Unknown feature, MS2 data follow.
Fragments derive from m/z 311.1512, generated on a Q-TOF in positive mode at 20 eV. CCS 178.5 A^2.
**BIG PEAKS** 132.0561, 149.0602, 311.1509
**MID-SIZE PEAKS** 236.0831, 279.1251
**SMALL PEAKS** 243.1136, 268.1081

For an [M+H]+ ion, the uncharged species has mass 311.1512 - 1.0073 = 310.1439 Da.
Candidates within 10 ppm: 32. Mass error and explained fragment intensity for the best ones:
C14H19FN4O3 -0.6 ppm, 88%
C10H18N10S +0.8 ppm, 86%
C17H18N4O2 +3.1 ppm, 100%
C14H22N4O2S -7.8 ppm, 84%
Consensus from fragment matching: C17H18N4O2 (+3.1 ppm error, RDBE 11).
How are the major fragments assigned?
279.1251 C16H15N4O+, loss of methanol (CH4O)
236.0831 C14H10N3O+, loss of C3H9NO
149.0602 C9H9O2+, loss of C8H10N4
132.0561 C7H6N3+, loss of C10H13NO2
This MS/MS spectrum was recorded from COCc1cccc(C(=O)N(C)Cc2nnc3ccccn23)c1, which has the formula C17H18N4O2.
